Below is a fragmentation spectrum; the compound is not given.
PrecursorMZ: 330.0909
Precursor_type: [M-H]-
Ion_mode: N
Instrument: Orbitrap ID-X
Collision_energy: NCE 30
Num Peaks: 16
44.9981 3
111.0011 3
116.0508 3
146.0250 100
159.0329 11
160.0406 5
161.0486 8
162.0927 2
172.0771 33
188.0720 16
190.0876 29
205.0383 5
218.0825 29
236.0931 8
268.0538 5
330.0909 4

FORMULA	C18H18ClNO3
SMILES	C(=O)(c1ccc(Cl)cc1)c1ccccc1C(=O)NC(CC)CO
